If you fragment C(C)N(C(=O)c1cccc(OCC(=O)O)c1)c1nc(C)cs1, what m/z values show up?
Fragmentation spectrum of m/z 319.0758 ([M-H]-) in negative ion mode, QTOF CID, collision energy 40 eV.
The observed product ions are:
strong (>30%): 189.0669 261.0706
medium (5-30%): 118.0294 146.0249 188.0712 190.0328 191.0039 220.0432
CCS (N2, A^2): 198.1
